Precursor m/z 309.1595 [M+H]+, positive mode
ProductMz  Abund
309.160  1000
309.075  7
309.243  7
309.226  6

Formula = C19H20N2O2
Instrument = Orbitrap ID-X
Collision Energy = NCE 20%
